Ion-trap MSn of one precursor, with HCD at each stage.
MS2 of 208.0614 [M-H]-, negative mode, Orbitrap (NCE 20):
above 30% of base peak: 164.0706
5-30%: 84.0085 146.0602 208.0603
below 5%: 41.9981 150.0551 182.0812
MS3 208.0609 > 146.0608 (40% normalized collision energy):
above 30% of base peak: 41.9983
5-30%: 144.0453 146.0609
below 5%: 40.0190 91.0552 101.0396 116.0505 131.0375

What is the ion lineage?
C10H10NO4- -(CH2O3)-> C9H8NO-
{"formula": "C10H11NO4", "smiles": "C1C=CCC2C(=O)N(CC(=O)O)C(=O)C12"}
